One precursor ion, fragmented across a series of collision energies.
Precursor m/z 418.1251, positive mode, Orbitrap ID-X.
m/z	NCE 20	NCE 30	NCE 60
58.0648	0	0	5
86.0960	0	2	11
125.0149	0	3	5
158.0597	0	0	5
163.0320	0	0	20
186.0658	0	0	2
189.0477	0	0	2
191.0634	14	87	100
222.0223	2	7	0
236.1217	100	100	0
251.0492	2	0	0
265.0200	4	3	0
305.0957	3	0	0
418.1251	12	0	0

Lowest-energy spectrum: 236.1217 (C12H18N3S+) on top. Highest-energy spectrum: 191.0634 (C10H11N2S+) on top.
Ion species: [M+H]+. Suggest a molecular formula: C20H23N3O3S2. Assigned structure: CN(C)CCCN(C(=O)CS(=O)(=O)c1ccccc1)c1nc2ccccc2s1.
